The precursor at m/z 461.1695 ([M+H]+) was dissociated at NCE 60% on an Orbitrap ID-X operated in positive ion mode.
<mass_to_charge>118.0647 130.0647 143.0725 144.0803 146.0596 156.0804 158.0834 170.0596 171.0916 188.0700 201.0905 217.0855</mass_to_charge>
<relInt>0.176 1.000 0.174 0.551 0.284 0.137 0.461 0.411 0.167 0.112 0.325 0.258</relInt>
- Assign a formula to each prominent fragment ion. 217.0855 C13H13O3+, 201.0905 C13H13O2+, 170.0596 C11H8NO+, 158.0834 C10H10N2+, 144.0803 C10H10N+, 143.0725 C10H9N+, 130.0647 C9H8N+, 118.0647 C8H8N+
- If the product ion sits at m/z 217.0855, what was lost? C13H12N2O3
- Give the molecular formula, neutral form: C26H24N2O6
- Class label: Carboxylic acids and derivatives
- What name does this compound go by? EiM07-17170
- Inferred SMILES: Cc1c(OCC(=O)NC(Cc2c[nH]c3ccccc23)C(=O)O)ccc2c3c(c(=O)oc12)CCC3
